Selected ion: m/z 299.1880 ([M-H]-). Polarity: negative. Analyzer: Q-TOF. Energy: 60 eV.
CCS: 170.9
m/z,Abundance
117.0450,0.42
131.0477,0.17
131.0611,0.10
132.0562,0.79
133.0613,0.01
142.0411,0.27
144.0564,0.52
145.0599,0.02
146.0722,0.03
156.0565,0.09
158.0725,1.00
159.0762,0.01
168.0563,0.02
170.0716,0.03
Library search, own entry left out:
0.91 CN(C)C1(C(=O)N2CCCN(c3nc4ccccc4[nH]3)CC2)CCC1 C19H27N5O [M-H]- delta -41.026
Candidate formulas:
C17H24N4O (+0.9 ppm), C12H24F4N4 (+5.2 ppm), C16H28O5 (+5.3 ppm), C10H21FN10 (+6.0 ppm), C17H29FOS (+9.9 ppm); 11 CHNOPSFCl formulas within 10 ppm
Molecular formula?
C17H24N4O
Major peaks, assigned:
158.0725 C9H8N3-; 156.0565 C9H6N3-; 144.0564 C8H6N3-; 142.0411 C8H4N3-; 132.0562 C7H6N3-; 131.0611 C8H7N2-; 117.0450 C7H5N2-
Candidate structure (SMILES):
c1ccc2[nH]c(N3CCCN(C4CCOCC4)CC3)nc2c1
